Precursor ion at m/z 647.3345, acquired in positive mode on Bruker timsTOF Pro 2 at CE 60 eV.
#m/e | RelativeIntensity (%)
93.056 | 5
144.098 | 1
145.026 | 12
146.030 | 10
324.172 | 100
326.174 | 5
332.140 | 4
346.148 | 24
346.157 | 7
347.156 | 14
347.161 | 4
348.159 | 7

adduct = [2M+H]+
formula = C19H21N3O2
